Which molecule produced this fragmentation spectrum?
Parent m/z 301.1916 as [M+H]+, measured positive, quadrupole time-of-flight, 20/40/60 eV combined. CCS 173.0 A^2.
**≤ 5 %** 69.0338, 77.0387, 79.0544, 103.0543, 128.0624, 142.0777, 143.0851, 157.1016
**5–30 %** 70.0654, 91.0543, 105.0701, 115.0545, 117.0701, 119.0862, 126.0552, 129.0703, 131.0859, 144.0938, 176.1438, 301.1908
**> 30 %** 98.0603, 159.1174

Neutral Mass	300.1838
Fragments	159.1174 C12H15+; 131.0859 C10H11+; 129.0703 C10H9+; 126.0552 C6H8NO2+; 98.0603 C5H8NO+
Formula	C18H24N2O2
Groups	amide; lactam; benzene ring
Name	1-[2-oxo-2-(3,3,7-trimethyl-1,2,3,4-tetrahydroisoquinolin-2-yl)ethyl]pyrrolidin-2-one
Smiles	Cc1ccc2c(c1)CN(C(=O)CN1CCCC1=O)C(C)(C)C2
